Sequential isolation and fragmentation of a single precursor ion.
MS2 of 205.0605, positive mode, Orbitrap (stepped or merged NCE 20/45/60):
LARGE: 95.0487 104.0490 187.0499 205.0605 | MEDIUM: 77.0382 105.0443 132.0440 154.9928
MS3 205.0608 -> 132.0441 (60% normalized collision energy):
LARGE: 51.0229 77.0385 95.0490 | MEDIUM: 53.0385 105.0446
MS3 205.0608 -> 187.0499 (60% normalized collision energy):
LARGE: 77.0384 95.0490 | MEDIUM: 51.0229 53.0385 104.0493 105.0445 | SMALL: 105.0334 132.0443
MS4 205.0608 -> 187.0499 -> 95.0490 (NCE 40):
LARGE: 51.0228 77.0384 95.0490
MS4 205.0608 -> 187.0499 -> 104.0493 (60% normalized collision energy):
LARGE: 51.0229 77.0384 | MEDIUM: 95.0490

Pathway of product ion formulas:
C10H9N2O3+ -(H2O)-> C10H7N2O2+
adduct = [M+H]+
formula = C10H8N2O3
name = 4-hydroxy-1-phenyl-1H-pyrazole-3-carboxylic acid
smiles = n1c(C(=O)O)c(O)cn1-c1ccccc1
